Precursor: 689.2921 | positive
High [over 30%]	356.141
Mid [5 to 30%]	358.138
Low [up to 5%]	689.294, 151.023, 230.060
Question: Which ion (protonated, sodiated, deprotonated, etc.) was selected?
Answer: [2M+Na]+
Question: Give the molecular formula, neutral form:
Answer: C17H23N3O2S
Question: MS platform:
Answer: Bruker timsTOF Pro 2
Question: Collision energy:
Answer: 20/40/60 eV combined
Question: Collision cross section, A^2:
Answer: 269.3
